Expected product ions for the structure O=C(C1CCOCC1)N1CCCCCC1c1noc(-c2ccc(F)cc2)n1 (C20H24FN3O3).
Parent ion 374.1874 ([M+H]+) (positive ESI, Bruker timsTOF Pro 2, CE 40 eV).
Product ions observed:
major at m/z 98.0971.
moderate at m/z 85.0653 123.0245 262.1355.
Ion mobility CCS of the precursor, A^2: 189.2
